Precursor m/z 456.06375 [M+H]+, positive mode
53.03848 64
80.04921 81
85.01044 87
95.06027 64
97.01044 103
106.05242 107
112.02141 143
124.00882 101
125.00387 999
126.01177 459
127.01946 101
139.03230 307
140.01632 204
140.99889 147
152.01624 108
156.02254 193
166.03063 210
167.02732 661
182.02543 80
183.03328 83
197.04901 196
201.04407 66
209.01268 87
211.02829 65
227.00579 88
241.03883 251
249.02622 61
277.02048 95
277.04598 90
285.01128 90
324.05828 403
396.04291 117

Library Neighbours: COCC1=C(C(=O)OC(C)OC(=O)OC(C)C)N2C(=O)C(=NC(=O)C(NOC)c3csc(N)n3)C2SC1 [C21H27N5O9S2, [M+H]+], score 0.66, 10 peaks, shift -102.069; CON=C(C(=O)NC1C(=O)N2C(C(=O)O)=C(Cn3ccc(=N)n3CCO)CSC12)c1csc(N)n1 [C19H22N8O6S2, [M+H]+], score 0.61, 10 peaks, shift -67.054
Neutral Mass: 455.0569
Formula: C16H17N5O7S2
Fragments: 324.05828 C12H14N5O2S2+, 241.03883 C8H9N4O3S+, 167.02732 C7H7N2OS+, 126.01177 C4H4N3S+, 125.00387 C4H3N3S+
Class: Beta lactams
Groups: carboxylic acid, ester, amide, lactam, thioether, thiazole
Smiles: CON=C(C(=O)NC1C(=O)N2C(C(=O)O)=C(COC(C)=O)CSC12)c1csc(N)n1
Name: cefotaxime
Reported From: Melodinus khasianus, Melodinus cochinchinensis
Instrument: Orbitrap ID-X, MSn scans merged into one pseudo-MS2
Collision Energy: stepped or merged NCE 15/20/40/60
